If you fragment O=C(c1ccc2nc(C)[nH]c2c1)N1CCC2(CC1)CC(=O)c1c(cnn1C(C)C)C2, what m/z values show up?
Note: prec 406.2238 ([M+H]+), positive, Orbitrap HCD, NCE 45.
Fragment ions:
MZ | 364.1769 | 291.0679 | 232.1085 | 159.0553
Int. | 7 | 2 | 3 | 100
annotation | C20H22N5O2+ | - | C12H14N3O2+ | C9H7N2O+
